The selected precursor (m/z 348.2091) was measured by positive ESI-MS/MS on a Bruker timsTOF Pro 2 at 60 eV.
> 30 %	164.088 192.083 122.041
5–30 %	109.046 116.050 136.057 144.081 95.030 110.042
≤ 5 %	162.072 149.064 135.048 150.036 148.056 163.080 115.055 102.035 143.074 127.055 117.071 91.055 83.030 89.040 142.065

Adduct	[M+H]+
Neutral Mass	347.2009
Precursor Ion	C19H27FN3O2+
Fragments	192.083 C11H11FNO+, 164.088 C10H11FN+, 122.041 C7H5FN+
Diagnostic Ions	109.046 = fluorobenzyl
Formula	C19H26FN3O2
Rdbe	8
Groups	amide, aniline nitrogen, benzene ring, piperidine, pyrrolidine, aryl fluoride
Smiles	CCC(=O)NC1CCCN(C(=O)c2ccc(N3CCCC3)c(F)c2)C1
